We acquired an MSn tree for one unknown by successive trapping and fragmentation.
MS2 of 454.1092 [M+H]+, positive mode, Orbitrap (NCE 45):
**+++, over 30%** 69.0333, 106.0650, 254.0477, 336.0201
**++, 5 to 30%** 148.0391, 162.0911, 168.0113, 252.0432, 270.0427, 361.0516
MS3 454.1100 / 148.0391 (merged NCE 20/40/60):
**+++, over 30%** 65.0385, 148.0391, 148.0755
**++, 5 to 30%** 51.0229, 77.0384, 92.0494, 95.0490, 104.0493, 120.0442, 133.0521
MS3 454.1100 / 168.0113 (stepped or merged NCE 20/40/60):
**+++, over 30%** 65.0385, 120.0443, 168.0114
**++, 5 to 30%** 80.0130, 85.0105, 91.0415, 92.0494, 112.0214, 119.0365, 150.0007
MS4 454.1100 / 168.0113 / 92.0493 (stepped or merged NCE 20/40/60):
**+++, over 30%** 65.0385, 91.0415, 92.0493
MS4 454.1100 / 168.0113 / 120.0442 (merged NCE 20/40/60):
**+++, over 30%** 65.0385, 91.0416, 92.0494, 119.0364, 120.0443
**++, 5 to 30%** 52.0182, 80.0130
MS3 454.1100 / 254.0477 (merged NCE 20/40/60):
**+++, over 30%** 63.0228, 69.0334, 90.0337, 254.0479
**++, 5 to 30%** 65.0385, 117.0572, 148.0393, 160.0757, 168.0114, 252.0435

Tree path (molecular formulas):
C19H24N3O6S2+, minus C11H18N2O4S2 gives C8H6NO2+
C19H24N3O6S2+, minus C12H18N2O4S gives C7H6NO2S+, minus CO2S gives C6H6N+
C19H24N3O6S2+, minus C12H18N2O4S gives C7H6NO2S+, minus OS gives C7H6NO+
C19H24N3O6S2+, minus C8H12N2O2S gives C11H12NO4S+
Give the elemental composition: C19H23N3O6S2
Deduced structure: COc1ccc(N2C(=O)C(C)CS2(=O)=O)cc1S(=O)(=O)N(C)CCc1ccncc1
